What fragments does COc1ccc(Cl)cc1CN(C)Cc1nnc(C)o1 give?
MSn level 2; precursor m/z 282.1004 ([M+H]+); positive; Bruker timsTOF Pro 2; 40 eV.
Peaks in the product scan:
strong (>30%): 155.0263 125.0156
medium (5-30%): 127.0310 91.0546 89.0385
weak (<5%): 153.0212 99.0001
CCS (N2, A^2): 162.1
